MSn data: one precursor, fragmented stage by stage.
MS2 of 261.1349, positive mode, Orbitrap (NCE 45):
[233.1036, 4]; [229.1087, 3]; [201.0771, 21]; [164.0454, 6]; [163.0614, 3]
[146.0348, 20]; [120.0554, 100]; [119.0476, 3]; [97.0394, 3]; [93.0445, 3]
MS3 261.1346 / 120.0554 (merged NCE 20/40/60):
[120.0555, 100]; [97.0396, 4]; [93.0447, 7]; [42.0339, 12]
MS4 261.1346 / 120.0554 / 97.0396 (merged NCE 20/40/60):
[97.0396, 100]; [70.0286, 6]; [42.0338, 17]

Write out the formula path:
C13H17N4O2+, minus C7H11NO2 gives C6H6N3+
Q: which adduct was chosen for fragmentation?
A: [M+H]+
Q: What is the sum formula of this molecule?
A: C13H16N4O2
Q: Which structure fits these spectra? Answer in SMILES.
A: COC1(CNC(=O)c2cnc3cccnn23)CCC1
